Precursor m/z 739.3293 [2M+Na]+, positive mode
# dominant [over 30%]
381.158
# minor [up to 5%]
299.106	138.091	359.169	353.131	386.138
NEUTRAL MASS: 358.1693
FORMULA: C20H23FN2O3
SMILES: O=C(NC1CC2(CCN(C(=O)c3cc(O)ccc3F)C2)C1)C1CC12CC2
INSTRUMENT: Bruker timsTOF Pro 2
COLLISION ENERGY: stepped 20/40/60 eV
CCS: 273.1
